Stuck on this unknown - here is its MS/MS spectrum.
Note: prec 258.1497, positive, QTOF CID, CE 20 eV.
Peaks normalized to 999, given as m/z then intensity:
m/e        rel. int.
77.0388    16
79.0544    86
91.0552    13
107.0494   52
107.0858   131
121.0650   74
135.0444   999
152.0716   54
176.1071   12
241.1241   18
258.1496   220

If [M+H-H2O]+ is correct, the neutral compound is 258.1497 + 17.0033 = 275.1530 Da.
How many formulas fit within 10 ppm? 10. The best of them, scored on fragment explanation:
C13H22FNO4 -1.1 ppm, 26%
C16H21NO3 +3.1 ppm, 94%
C10H22N5O2P +6.8 ppm, 26%
Preferred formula C16H21NO3 -- +3.1 ppm, RDBE 7, strongest fragment support.
The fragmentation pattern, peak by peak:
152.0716 C8H10NO2+, loss of C8H10
135.0444 C8H7O2+, loss of C8H13N; methylenedioxybenzyl or methoxybenzoyl
121.0650 C8H9O+, loss of C8H11NO
107.0858 C8H11+, loss of C8H9NO2
107.0494 C7H7O+, loss of C9H13NO
79.0544 C6H7+, loss of C10H13NO2
It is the C16H21NO3 compound drawn as COc1cccc(C(=O)NCC2CC23CCOCC3)c1.
